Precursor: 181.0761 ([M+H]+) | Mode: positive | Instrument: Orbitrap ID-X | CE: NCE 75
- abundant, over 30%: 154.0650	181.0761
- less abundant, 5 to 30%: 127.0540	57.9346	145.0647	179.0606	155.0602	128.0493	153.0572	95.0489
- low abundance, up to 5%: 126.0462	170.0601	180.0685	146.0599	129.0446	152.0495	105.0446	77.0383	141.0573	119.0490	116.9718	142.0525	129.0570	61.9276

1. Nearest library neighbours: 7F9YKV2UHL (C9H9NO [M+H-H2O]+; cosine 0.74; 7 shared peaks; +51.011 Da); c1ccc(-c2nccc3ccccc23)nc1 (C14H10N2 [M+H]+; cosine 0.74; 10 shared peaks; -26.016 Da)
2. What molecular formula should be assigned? C12H8N2
3. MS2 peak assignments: 180.0685 C12H8N2+
4. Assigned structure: c12ncccc1ccc1cccnc12
5. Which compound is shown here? 1,10-phenanthroline
